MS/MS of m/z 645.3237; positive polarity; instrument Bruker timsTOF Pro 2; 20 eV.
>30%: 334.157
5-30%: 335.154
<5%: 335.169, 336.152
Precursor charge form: [2M+Na]+
Determine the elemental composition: C15H25N3O2S
Double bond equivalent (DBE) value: 5
